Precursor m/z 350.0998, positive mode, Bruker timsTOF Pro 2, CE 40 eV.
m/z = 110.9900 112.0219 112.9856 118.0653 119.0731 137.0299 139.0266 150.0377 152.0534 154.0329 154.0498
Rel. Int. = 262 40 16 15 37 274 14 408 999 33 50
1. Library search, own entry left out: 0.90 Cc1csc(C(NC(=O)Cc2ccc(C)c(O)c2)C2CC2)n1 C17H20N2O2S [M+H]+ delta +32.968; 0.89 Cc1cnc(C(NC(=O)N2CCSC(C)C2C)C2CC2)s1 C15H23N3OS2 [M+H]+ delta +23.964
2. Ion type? [M+H]+
3. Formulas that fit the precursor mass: C16H19N3O2S2 (+1.9 ppm), C10H17Cl2N9O (-2.3 ppm), C18H20ClNO2S (+6.3 ppm), C9H16FN9OS2 (+6.3 ppm); 95 CHNOPSFCl formulas within 10 ppm
4. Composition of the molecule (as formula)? C16H19N3O2S2
5. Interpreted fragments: 154.0329 C7H8NOS+, 152.0534 C8H10NS+, 150.0377 C8H8NS+, 137.0299 C7H7NS+, 112.0219 C5H6NS+, 110.9900 C5H3OS+
6. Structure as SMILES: Cc1csc(C(NC(=O)C(C)NC(=O)c2cccs2)C2CC2)n1
7. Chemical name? N-[cyclopropyl(4-methyl-1,3-thiazol-2-yl)methyl]-2-[(thiophen-2-yl)formamido]propanamide
